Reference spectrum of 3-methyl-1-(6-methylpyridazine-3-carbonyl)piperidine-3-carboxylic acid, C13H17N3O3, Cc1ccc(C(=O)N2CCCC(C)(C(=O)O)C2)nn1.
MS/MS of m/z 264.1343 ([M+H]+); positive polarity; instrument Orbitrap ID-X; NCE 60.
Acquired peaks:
LARGE [30-100%]: 65.0384 [C5H5+], 139.0502. MEDIUM [5-30%]: 53.0020 [C3HO+], 82.0649 [C5H8N+], 93.0446 [C5H5N2+], 96.0806 [C6H10N+], 97.0885 [C6H11N+], 150.0663 [C7H8N3O+].
